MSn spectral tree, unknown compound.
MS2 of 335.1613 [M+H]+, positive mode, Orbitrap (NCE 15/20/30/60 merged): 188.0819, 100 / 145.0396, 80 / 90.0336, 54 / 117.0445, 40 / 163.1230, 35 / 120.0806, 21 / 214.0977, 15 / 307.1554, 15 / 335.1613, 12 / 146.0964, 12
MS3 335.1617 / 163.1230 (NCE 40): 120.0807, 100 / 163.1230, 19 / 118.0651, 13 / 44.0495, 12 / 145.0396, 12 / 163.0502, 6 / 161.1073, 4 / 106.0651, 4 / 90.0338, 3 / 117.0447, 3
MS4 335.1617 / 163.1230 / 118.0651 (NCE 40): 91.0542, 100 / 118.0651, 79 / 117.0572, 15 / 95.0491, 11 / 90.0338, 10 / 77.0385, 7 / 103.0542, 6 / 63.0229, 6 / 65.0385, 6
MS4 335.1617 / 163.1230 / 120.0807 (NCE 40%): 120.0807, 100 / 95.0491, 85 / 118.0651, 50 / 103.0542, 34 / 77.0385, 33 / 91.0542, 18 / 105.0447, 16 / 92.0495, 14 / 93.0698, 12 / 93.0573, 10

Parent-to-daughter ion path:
C18H19N6O+, minus C8H4N4O gives C10H15N2+, minus C2H7N gives C8H8N+
C18H19N6O+, minus C8H4N4O gives C10H15N2+, minus C2H5N gives C8H10N+
Question: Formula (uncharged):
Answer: C18H18N6O
Question: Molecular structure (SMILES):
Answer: O=C(c1ccccc1-n1cnnn1)N1CCN(c2ccccc2)CC1
